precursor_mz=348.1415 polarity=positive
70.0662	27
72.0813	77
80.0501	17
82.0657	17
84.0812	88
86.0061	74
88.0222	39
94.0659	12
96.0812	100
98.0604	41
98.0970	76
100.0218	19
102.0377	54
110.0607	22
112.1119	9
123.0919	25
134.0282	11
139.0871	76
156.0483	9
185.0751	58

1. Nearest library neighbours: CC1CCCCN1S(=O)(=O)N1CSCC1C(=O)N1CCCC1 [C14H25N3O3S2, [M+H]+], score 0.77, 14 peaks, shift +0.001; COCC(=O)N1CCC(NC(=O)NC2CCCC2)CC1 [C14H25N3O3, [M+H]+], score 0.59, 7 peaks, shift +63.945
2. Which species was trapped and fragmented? [M+H]+
3. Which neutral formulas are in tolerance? C14H25N3O3S2 (+1.4 ppm), C22H18FNO2 (+6.0 ppm), C12H16F3N7O2 (+7.1 ppm), C10H27ClN5O2PS (+8.8 ppm), C14H18ClN9 (-9.1 ppm); 67 CHNOPSFCl formulas within 10 ppm
4. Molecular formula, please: C14H25N3O3S2
5. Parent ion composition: C14H26N3O3S2+
6. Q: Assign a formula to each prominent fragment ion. 139.0871 C7H11N2O+, 98.0970 C6H12N+, 96.0812 C6H10N+, 84.0812 C5H10N+, 72.0813 C4H10N+
7. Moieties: amide; sulfonamide; thioether; piperidine; pyrrolidine
8. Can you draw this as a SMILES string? CC1CCCN(S(=O)(=O)N2CSCC2C(=O)N2CCCC2)C1
9. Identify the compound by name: 3-methyl-1-{[4-(pyrrolidine-1-carbonyl)-1,3-thiazolidin-3-yl]sulfonyl}piperidine
10. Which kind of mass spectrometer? Bruker timsTOF Pro 2
11. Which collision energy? 60 eV
12. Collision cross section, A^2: 172.7
